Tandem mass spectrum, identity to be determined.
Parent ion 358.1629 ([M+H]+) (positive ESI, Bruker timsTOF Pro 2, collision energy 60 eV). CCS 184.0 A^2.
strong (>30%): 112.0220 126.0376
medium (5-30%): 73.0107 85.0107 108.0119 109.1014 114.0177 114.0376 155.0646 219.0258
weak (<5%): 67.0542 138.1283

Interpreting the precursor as [M+H]+ gives M = 358.1629 - 1.0073, i.e. 357.1556 Da.
Formula: C16H27N3O2S2, +3.2 ppm, RDBE 5 (one of 58 candidates at 10 ppm).
The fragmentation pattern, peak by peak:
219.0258 C7H11N2O2S2+, loss of C9H17N
155.0646 C7H11N2S+, loss of C9H17NO2S
126.0376 C6H8NS+, loss of C10H20N2O2S
114.0376 C5H8NS+, loss of C11H20N2O2S
112.0220 C5H6NS+, loss of C11H22N2O2S
109.1014 C8H13+, loss of C8H15N3O2S2
108.0119 C2H6NO2S+, loss of C14H22N2S
Structural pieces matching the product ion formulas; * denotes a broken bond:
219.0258 *S(=O)(=O)N(C)CCc1ncc(C)s1
155.0646 *N(C)CCc1ncc(C)s1
126.0376 *CCc1ncc(C)s1
114.0376 *Cc1ncc(C)s1
Spectrum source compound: C1CC2CCCCC2CN1S(=O)(=O)N(C)CCc1ncc(C)s1, C16H27N3O2S2.
